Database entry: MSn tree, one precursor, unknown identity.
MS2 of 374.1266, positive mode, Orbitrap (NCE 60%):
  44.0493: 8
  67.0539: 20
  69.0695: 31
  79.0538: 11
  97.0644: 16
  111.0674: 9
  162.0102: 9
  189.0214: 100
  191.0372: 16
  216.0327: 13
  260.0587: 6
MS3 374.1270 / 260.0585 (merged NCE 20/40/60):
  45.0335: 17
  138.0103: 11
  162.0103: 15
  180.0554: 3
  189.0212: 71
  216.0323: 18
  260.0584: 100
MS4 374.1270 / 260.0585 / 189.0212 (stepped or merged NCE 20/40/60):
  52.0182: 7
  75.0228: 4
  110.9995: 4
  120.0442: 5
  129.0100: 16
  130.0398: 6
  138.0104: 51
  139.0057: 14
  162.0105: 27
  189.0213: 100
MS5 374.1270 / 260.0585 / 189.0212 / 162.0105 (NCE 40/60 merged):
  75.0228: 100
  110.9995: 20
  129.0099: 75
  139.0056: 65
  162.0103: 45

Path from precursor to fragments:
C19H21ClN3O3+, minus C6H10O2 gives C13H11ClN3O+, minus C3H5NO gives C10H6ClN2+, minus CHN gives C9H5ClN+
What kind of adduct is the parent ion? [M+H]+. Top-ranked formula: C19H20ClN3O3. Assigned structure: O=C(c1ccnc(-c2ccc(Cl)cc2)n1)N1CCOC2(CCOCC2)C1.
